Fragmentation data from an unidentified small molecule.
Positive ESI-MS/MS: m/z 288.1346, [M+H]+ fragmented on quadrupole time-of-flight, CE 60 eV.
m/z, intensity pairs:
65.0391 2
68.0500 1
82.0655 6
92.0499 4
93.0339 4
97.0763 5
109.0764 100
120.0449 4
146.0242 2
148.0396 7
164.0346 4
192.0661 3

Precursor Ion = C15H18N3O3+
Formula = C15H17N3O3
Name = 4-[(1,3-dimethyl-1H-pyrazol-5-yl)methyl]-3,4-dihydro-2H-1,4-benzoxazine-8-carboxylic acid
Smiles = Cc1cc(CN2CCOc3c(C(=O)O)cccc32)n(C)n1
